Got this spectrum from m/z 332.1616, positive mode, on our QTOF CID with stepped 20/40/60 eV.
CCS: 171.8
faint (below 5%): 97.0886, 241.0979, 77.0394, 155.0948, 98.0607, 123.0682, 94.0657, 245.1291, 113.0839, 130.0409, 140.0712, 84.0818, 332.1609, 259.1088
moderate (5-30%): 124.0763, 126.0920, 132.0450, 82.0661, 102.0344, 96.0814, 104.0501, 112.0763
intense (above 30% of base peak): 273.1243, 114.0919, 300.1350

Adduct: [M+H]+
Neutral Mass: 331.1532
Precursor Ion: C17H22N3O4+
Fragments: 300.1350 C16H18N3O3+; 273.1243 C15H17N2O3+; 126.0920 C7H12NO+; 124.0763 C7H10NO+; 114.0919 C6H12NO+
Neutral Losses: CH4O (methanol) to 300.1350
Formula: C17H21N3O4
Rdbe: 9
Groups: amide, methoxy, nitrile, benzene ring, pyrrolidine
Smiles: CNC(=O)C1(COC)CCCN1C(=O)COc1ccccc1C#N
